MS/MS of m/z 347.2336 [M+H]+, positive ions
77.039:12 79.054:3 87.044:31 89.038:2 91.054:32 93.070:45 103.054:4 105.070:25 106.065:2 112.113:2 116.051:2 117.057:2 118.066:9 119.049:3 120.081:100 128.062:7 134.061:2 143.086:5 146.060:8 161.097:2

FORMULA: C20H30N2O3
FRAGMENTS: 146.060 C9H8NO+; 120.081 C8H10N+; 118.066 C8H8N+; 105.070 C8H9+; 93.070 C7H9+; 91.054 C7H7+; 87.044 C4H7O2+; 77.039 C6H5+
DIAGNOSTIC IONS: 91.054 = benzyl/tropylium, 77.039 = phenyl
SMILES: O1CCOC(C(=O)NCc2ccccc2CN2CC(C)CC(C)C2)C1
NAME: N-({2-[(3,5-dimethylpiperidin-1-yl)methyl]phenyl}methyl)-1,4-dioxane-2-carboxamide
INSTRUMENT: Bruker timsTOF Pro 2
COLLISION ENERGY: 60 eV
CCS: 185.1
